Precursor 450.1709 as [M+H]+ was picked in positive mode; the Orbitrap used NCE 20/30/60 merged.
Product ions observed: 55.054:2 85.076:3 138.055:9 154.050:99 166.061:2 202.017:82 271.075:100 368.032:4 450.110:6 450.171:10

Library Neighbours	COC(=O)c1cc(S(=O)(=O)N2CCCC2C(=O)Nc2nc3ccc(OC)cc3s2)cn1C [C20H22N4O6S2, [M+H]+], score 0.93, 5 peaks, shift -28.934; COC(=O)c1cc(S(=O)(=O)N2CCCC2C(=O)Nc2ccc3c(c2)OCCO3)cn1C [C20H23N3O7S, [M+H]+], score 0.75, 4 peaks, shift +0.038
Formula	C21H27N3O6S
Groups	ester; amide; methoxy; sulfonamide; benzene ring; pyrrolidine
Smiles	CCOc1ccc(N(C)C(=O)C2CCCN2S(=O)(=O)c2cc(C(=O)OC)n(C)c2)cc1
Name	METHYL 4-({2-[(4-ETHOXYPHENYL)(METHYL)CARBAMOYL]PYRROLIDIN-1-YL}SULFONYL)-1-METHYL-1H-PYRROLE-2-CARBOXYLATE
